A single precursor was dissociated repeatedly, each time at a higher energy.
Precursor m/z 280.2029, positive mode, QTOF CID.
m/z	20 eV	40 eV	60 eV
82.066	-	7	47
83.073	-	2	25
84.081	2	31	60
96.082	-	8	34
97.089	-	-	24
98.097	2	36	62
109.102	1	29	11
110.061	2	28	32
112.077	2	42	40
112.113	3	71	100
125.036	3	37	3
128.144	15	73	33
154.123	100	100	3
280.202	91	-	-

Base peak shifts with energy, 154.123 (C9H16NO+) first, then 112.113 (C7H14N+) at the top of the ramp.
Which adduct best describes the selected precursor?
[M+H]+
Key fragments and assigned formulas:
154.123 C9H16NO+, 128.144 C8H18N+, 125.036 C5H5N2O2+, 112.113 C7H14N+, 112.077 C6H10NO+, 110.061 C6H8NO+, 109.102 C8H13+, 98.097 C6H12N+
Neutral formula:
C15H25N3O2
Give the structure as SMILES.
CCc1cc(CNC(=O)N2CCCC(C)(C)CC2)on1
Give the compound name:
N-[(3-ethyl-1,2-oxazol-5-yl)methyl]-4,4-dimethylazepane-1-carboxamide
